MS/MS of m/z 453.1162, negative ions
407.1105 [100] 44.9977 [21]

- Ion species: [M+HCOO]-
- Provide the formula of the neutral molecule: C19H24N2O4S2
- Structure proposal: COc1ccc(NC(=O)C2CCCN(S(=O)(=O)c3ccc(C)s3)C2)cc1C
- MS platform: Orbitrap ID-X
- Energy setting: NCE 15
